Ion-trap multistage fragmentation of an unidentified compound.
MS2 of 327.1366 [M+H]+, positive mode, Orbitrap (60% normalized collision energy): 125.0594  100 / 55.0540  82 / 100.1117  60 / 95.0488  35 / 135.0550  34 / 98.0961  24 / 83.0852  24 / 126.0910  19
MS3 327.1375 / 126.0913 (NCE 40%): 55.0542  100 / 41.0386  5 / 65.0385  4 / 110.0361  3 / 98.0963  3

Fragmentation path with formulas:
C15H23N2O4S+, minus C8H11NO3S gives C7H12NO+
Formula: C15H22N2O4S
Smiles: O=C(CNS(=O)(=O)c1cccc(OC)c1)N1CCCCCC1
